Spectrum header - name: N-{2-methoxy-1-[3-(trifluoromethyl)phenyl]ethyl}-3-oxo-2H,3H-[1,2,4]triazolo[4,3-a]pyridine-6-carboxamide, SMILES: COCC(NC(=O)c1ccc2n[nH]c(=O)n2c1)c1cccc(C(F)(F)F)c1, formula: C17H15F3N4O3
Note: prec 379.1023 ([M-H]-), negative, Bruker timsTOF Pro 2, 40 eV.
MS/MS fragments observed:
Abundant (30-100%): [134.036 264.065 276.064 286.060 329.067]
Less abundant (5-30%): [78.035 91.031 176.046 212.033 290.055 291.075 334.067 347.079]
Low abundance (0-5%): [259.050 269.105]
Collision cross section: 188.8
